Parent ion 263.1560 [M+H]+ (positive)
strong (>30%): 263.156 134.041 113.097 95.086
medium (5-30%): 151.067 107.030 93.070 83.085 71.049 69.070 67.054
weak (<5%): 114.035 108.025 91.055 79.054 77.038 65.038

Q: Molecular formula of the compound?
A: C15H19FN2O
Q: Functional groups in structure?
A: secondary amine; nitrile; benzene ring; aryl fluoride
Q: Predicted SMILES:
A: CC(NCc1ccc(F)c(C#N)c1)C1CCOCC1
Q: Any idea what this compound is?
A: 2-fluoro-5-({[1-(oxan-4-yl)ethyl]amino}methyl)benzonitrile
Q: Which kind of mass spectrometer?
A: Bruker timsTOF Pro 2
Q: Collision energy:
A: stepped 20/40/60 eV
Q: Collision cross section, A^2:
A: 164.2
